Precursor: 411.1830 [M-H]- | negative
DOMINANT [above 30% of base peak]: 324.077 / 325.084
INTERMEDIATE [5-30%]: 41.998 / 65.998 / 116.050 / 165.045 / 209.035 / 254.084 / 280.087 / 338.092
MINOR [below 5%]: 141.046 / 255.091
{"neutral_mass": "412.1899", "formula": "C25H24N4O2", "precursor_ion": "C25H23N4O2-", "smiles": "n1(CCCN(C)C)cc(C2=C(c3c[nH]c4ccccc34)C(=O)NC2=O)c2ccccc21", "name": "bisindolylmaleimide i", "instrument": "Orbitrap ID-X", "collision_energy": "NCE 60"}
